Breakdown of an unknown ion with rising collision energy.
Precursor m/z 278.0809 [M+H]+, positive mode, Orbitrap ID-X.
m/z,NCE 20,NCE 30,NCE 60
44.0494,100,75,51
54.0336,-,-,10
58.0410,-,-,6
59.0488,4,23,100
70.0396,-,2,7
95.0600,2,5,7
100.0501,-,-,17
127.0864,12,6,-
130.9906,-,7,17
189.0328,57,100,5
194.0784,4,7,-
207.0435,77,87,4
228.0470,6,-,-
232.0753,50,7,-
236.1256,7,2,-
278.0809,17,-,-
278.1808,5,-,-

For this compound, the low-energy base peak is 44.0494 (C2H6N+) and the high-energy base peak is 59.0488 (C3H7O+).
FRAGMENTS	232.0753 C8H14N3O3S+, 189.0328 C6H9N2O3S+, 130.9906 C3H3N2O2S+, 127.0864 C6H11N2O+, 59.0488 C3H7O+, 44.0494 C2H6N+
FORMULA	C9H15N3O5S
SMILES	COCCn1cc(S(=O)(=O)N(C)CC(=O)O)cn1
